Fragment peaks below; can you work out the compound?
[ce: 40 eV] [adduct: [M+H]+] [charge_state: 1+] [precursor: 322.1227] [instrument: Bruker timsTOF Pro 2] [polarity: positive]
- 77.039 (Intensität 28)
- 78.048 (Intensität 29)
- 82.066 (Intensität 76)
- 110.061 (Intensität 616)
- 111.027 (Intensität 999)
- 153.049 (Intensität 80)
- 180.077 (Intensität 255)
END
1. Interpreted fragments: 180.077 C8H10N3O2+; 153.049 C7H9N2S+; 111.027 C6H7S+; 110.061 C6H8NO+; 82.066 C5H8N+
2. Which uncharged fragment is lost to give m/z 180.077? C7H10OS
3. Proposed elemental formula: C15H19N3O3S
4. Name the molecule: 1-(2-methoxyethyl)-4-{3-[(5-methylthiophen-2-yl)methyl]-1,2,4-oxadiazol-5-yl}pyrrolidin-2-one
5. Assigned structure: n1oc(C2CC(=O)N(CCOC)C2)nc1Cc1ccc(C)s1
